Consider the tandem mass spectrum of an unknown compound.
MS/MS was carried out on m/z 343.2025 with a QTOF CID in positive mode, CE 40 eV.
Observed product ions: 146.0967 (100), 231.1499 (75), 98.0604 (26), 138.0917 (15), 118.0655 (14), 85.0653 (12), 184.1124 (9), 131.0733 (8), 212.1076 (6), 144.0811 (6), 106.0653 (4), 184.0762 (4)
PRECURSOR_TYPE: [M+H]+
Chemical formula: C20H26N2O3
Please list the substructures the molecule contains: amide; lactam; benzene ring
SMILES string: CCOC1CC1C(=O)N1CC(CCN2CCCC2=O)c2ccccc21
Substance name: 1-{2-[1-(2-ethoxycyclopropanecarbonyl)-2,3-dihydro-1H-indol-3-yl]ethyl}pyrrolidin-2-one
